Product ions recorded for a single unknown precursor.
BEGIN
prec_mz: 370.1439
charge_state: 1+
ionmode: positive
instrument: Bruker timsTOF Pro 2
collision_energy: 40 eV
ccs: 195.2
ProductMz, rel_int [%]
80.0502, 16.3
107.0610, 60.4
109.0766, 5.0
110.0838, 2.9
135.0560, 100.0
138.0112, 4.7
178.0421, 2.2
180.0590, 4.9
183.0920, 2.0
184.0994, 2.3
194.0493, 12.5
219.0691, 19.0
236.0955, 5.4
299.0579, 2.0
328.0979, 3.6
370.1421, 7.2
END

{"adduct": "[M+H]+", "formula": "C19H20ClN5O", "groups": "amide; benzene ring; pyrazole; aryl chloride", "smiles": "CC(C)c1c(NC(=O)c2c[nH]nc2C2CC2)cnn1-c1ccc(Cl)cc1", "name": "N-[1-(4-chlorophenyl)-5-(propan-2-yl)-1H-pyrazol-4-yl]-3-cyclopropyl-1H-pyrazole-4-carboxamide"}
